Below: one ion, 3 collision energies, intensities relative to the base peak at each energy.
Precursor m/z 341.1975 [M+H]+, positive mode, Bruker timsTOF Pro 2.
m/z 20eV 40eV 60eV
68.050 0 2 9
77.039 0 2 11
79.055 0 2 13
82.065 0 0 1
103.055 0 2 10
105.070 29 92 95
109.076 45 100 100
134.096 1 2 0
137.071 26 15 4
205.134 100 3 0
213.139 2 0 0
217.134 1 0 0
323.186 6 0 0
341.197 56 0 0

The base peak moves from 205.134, C12H17N2O+, at the lowest energy to 109.076, C6H9N2+, at the highest.
1. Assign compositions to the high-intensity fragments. 205.134 C12H17N2O+; 137.071 C7H9N2O+; 109.076 C6H9N2+; 105.070 C8H9+; 79.055 C6H7+; 77.039 C6H5+
2. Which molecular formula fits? C19H24N4O2
3. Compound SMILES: c1(C)n[nH]c(C)c1CC(=O)NC1CCN(Cc2ccc(C)cc2)C1=O
4. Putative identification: 2-(3,5-dimethyl-1H-pyrazol-4-yl)-N-{1-[(4-methylphenyl)methyl]-2-oxopyrrolidin-3-yl}acetamide
